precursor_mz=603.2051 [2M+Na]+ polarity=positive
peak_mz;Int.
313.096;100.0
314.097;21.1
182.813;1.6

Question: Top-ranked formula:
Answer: C15H15FN2O3
Question: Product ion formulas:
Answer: 313.096 C15H15FN2NaO3+
Question: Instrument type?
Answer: Bruker timsTOF Pro 2
Question: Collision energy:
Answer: 20 eV
Question: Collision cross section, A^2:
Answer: 220.5
